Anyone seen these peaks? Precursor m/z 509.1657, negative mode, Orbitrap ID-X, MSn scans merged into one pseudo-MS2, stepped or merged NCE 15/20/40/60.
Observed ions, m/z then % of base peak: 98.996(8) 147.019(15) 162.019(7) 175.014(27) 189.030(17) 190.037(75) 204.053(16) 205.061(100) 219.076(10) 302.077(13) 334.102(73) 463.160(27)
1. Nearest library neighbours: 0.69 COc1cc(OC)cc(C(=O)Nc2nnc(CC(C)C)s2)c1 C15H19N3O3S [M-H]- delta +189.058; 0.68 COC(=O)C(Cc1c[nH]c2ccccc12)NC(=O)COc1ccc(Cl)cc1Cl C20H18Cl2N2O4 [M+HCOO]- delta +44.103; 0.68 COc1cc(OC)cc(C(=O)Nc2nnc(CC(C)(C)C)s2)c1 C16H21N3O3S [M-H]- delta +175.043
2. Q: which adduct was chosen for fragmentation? [M+HCOO]-
3. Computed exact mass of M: 464.1696
4. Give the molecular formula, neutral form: C24H24N4O6
5. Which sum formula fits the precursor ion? C25H25N4O8-
6. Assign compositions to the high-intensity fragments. 463.160 C24H23N4O6-, 334.102 C15H16N3O6-, 302.077 C14H12N3O5-, 205.061 C10H9N2O3-, 189.030 C9H5N2O3-
7. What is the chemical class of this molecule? Organic acids and derivatives / Carboxylic acids and derivatives
8. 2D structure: O(C)C(=O)C(Cc1c[nH]c2ccccc12)NC(=O)Cn1cnc2cc(OC)c(OC)cc2c1=O
